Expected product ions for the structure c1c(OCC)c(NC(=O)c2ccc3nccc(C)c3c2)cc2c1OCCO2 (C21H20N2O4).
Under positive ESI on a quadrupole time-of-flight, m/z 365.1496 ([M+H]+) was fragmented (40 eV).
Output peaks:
142.0653(3); 143.0734(100); 166.0503(10); 170.0603(31); 235.0870(5); 251.0816(3); 252.0895(14); 280.0846(18); 308.1155(4); 319.1083(4); 336.1106(12); 365.1498(5)
CCS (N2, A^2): 195.2
